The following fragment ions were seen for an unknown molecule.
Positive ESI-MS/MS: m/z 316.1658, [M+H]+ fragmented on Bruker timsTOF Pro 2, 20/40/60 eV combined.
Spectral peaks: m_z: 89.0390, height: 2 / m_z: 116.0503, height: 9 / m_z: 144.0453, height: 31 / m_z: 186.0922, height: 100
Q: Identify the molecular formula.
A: C17H21N3O3
Q: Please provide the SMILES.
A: C1COC(C(N)=O)CN1C(=O)c1cn(CCC)c2ccccc12
